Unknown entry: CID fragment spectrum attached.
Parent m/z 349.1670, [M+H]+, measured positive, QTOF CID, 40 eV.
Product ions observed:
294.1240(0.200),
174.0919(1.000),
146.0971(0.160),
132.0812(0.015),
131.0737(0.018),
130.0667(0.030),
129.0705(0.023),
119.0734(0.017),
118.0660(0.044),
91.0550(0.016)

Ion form [M+H]+; neutral M computed as 349.1670 - 1.0073 = 348.1597.
Even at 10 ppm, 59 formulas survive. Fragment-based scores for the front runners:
C18H25N2O3P -1.6 ppm, 100%
C19H25ClN2O2 -2.1 ppm, 100%
C20H20N4O2 +3.2 ppm, 100%
C15H21ClN8 +5.6 ppm, 100%
No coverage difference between C20H20N4O2 and C15H21ClN8 was observed; formula = C20H20N4O2 (+3.2 ppm, RDBE 13).
Fragment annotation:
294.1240 C17H16N3O2+, loss of C3H5N
174.0919 C11H12NO+, loss of C9H9N3O
146.0971 C10H12N+, loss of C10H9N3O2
118.0660 C8H8N+, loss of C12H13N3O2
Each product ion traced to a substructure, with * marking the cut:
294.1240 *C(=O)c1ccc(NCc2cccc(N3CCCC3=O)c2)nc1
174.0919 *Cc1cccc(N2CCCC2=O)c1
What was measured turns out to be C#CCNC(=O)c1ccc(NCc2cccc(N3CCCC3=O)c2)nc1, i.e. C20H20N4O2.
